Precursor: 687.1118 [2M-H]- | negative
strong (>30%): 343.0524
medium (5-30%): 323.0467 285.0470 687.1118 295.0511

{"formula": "C12H13FN4O5S", "instrument": "Bruker timsTOF Pro 2", "collision_energy": "20 eV", "ccs": "232.1"}
